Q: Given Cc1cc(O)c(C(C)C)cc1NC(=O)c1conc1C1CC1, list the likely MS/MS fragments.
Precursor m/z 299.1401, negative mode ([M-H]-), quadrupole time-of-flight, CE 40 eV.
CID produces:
| m/z | rel. int. | ion |
|---|---|---|
| 158.0613 | 9 | C10H8NO- |
| 159.0692 | 13 | C10H9NO- |
| 162.0930 | 15 | C10H12NO- |
| 163.1007 | 30 | C10H13NO- |
| 164.1082 | 17 | C10H14NO- |
| 174.0931 | 100 | C11H12NO- |
| 176.1084 | 20 | C11H14NO- |
| 189.0438 | 35 |  |
| 190.0878 | 21 | C11H12NO2- |
| 202.0511 | 10 | C11H8NO3- |
| 215.0468 | 22 | C11H7N2O3- |
| 239.1199 | 11 | C15H15N2O- |
